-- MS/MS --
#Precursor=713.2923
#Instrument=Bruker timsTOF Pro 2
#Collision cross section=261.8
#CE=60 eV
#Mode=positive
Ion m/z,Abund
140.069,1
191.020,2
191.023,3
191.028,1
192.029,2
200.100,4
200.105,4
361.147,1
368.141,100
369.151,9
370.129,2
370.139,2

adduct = [2M+Na]+
formula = C18H23N3O2S
fragments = 200.105 C11H15NNaO+
rdbe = 9
smiles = CCC(NC(=O)NC1CCOC(c2ccccc2)C1)c1nccs1
name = 1-(2-phenyloxan-4-yl)-3-[1-(1,3-thiazol-2-yl)propyl]urea
